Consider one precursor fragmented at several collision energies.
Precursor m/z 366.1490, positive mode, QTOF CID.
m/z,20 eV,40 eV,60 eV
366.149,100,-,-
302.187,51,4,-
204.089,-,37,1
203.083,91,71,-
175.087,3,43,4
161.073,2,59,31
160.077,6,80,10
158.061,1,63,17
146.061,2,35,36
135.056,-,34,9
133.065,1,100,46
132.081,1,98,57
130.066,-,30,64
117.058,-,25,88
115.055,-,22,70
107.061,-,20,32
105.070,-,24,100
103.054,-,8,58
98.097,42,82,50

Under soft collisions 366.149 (C17H24N3O4S+) leads; under hard collisions 105.070 (C8H9+) leads.
Fragmented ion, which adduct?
[M+H]+
Note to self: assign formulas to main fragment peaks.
204.089 C11H12N2O2+, 203.083 C11H11N2O2+, 175.087 C10H11N2O+, 161.073 C6H13N2OS+, 160.077 C10H10NO+, 158.061 C10H8NO+, 146.061 C9H8NO+, 133.065 C9H9O+
Q: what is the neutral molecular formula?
C17H23N3O4S
Structure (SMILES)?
CC1CCN(S(=O)(=O)Nc2ccc(C3CC(=O)NC(=O)C3)cc2)CC1
Exam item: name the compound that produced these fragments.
N-[4-(2,6-dioxopiperidin-4-yl)phenyl]-4-methylpiperidine-1-sulfonamide
